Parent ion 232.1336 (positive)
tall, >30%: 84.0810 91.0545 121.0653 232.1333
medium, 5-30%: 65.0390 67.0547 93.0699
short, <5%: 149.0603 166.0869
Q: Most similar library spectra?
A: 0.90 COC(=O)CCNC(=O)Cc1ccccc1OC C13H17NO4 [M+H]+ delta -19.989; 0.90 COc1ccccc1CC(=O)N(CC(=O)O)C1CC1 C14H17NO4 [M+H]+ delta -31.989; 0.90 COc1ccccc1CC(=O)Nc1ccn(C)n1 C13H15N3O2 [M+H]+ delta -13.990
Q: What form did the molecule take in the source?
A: [M+H-H2O]+
Q: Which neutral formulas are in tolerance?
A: C14H19NO3 (+1.6 ppm), C12H21F2NS (+2.5 ppm), C7H16FN7O2 (+7.8 ppm), C12H16FN5 (-8.4 ppm); 8 CHNOPSFCl formulas within 10 ppm
Q: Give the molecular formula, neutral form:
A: C14H19NO3
Q: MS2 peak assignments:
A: 121.0653 C8H9O+; 91.0545 C7H7+; 84.0810 C5H10N+
Q: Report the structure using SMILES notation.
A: COc1ccccc1CC(=O)NC1CCC(O)C1
Q: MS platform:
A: Bruker timsTOF Pro 2
Q: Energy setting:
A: 20/40/60 eV combined
Q: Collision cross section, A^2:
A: 149.7
